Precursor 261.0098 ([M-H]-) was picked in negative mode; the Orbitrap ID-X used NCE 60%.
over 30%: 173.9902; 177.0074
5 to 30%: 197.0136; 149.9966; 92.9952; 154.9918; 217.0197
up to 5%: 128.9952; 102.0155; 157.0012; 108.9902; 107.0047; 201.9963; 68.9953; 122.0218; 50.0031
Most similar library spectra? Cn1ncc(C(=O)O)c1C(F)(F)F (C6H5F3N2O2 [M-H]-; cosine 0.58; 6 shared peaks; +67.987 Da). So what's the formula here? C7H4F6N2O2. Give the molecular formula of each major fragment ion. 217.0197 C6H3F6N2-, 201.9963 C5F6N2-, 197.0136 C6H2F5N2-, 177.0074 C6HF4N2-. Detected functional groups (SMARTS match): carboxylic acid; pyrazole; trifluoromethyl. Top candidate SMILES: Cn1nc(C(F)(F)F)c(C(=O)O)c1C(F)(F)F.
